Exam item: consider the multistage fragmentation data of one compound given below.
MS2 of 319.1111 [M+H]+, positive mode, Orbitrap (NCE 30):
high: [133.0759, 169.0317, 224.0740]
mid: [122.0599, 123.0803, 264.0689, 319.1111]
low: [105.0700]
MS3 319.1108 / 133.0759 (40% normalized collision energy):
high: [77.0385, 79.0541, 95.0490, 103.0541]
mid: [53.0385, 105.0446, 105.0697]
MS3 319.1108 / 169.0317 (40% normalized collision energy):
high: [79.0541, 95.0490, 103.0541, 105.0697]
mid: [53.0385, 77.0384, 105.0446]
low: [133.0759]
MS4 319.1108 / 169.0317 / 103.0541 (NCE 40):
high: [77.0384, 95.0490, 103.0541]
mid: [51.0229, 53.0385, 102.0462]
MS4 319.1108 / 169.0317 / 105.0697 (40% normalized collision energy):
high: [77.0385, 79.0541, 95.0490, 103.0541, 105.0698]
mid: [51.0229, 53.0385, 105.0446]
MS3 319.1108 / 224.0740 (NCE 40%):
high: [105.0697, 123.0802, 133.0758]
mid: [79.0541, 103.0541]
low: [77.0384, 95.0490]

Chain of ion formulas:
C16H19N2O3S+, minus C8H10O3S gives C8H9N2+
C16H19N2O3S+, minus C8H10N2O gives C8H9O2S+, minus H2O2S gives C8H7+
C16H19N2O3S+, minus C8H10N2O gives C8H9O2S+, minus O2S gives C8H9+
C16H19N2O3S+, minus C5H5NO gives C11H14NO2S+
1. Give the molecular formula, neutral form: C16H18N2O3S
2. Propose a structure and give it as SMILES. Cc1ccc(S(=O)(=O)N2CC(Oc3cccnc3)C2)cc1C
